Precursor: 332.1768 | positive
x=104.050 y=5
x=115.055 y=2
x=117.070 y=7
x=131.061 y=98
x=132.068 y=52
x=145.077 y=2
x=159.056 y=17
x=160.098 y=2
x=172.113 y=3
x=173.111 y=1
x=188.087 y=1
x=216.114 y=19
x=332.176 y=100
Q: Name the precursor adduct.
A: [M+H]+
Q: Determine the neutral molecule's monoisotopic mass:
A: 331.1685
Q: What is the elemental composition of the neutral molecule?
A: C21H21N3O
Q: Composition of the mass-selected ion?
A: C21H22N3O+
Q: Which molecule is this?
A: N-cyclopropyl-N-(2,3-dihydro-1H-inden-1-yl)-2-{1H-pyrrolo[2,3-b]pyridin-3-yl}acetamide
Q: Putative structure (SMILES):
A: O=C(Cc1c[nH]c2ncccc12)N(C1CC1)C1CCc2ccccc21
Q: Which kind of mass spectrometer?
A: Bruker timsTOF Pro 2
Q: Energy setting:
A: stepped 20/40/60 eV
Q: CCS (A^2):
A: 183.5
